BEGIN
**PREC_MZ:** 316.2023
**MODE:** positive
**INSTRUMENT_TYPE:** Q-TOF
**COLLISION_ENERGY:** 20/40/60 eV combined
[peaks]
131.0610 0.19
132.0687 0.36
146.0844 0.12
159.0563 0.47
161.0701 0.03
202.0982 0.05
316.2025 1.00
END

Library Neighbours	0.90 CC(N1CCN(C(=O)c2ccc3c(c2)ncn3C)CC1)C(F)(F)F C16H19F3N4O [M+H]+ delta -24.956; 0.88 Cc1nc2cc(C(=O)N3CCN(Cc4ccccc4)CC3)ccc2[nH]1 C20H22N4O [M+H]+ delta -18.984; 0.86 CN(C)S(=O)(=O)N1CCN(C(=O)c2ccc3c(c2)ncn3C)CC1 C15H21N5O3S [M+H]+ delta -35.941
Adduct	[M+H]+
Neutral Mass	315.1947
Formula	C18H25N3O2
Fragments	202.0982 C11H12N3O+; 161.0701 C9H9N2O+; 159.0563 C9H7N2O+; 132.0687 C8H8N2+; 131.0610 C8H7N2+
Smiles	CC(C)CC1CCOCCN1C(=O)c1ccc2c(c1)ncn2C
